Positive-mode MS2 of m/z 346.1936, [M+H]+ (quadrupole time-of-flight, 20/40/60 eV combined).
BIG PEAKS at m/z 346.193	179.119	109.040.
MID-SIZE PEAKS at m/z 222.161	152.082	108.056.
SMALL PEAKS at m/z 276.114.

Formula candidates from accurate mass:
C18H29ClFNO2 (-2.2 ppm), C19H24FN3O2 (+3.1 ppm), C14H27N5O3S (+8.3 ppm); 39 CHNOPSFCl formulas within 10 ppm
What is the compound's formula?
C19H24FN3O2
Best-matching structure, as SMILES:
CCC(CC)n1nc(C(=O)N2CCOc3ccc(F)cc3C2)cc1C
